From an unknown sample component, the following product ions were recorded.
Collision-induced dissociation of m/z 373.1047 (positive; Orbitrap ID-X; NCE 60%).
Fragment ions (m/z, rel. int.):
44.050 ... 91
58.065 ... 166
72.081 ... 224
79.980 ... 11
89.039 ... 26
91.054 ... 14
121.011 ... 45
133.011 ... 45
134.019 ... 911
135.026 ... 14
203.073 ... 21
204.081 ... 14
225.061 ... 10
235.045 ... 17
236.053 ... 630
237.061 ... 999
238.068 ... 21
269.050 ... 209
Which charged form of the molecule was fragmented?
[M+H]+
Neutral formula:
C19H20N2O2S2
Deduced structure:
CCN(CC)S(=O)(=O)c1cccc(-c2csc(-c3ccccc3)n2)c1
